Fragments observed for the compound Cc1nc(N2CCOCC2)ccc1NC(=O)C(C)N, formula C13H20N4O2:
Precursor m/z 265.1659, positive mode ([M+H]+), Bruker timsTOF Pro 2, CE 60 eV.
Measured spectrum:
m/z | intensité
133.0756 | 1000
174.1036 | 945
148.0887 | 732
162.1035 | 592
132.0690 | 442
160.0878 | 419
80.0503 | 381
92.0499 | 378
106.0660 | 349
147.0927 | 342
CCS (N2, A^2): 165.7
